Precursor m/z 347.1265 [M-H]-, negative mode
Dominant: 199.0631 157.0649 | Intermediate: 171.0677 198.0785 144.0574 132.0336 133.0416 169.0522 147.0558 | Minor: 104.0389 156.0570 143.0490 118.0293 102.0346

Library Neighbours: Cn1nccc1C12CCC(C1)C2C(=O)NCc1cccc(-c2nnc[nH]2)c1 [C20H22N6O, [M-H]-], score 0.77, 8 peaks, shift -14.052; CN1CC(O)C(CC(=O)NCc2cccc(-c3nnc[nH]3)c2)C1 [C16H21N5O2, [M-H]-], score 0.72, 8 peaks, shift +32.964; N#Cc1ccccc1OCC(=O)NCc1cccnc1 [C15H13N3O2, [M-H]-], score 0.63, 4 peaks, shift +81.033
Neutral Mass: 348.1335
Formula: C18H16N6O2
Fragments: 171.0677 C9H7N4-, 147.0558 C8H7N2O-, 144.0574 C8H6N3-, 133.0416 C7H5N2O-
Smiles: COc1cccc(-c2noc(NCc3cccc(-c4nnc[nH]4)c3)n2)c1
Name: 3-(3-methoxyphenyl)-N-{[3-(4H-1,2,4-triazol-3-yl)phenyl]methyl}-1,2,4-oxadiazol-5-amine
Instrument: Bruker timsTOF Pro 2
Collision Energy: 40 eV
Ccs: 186.6
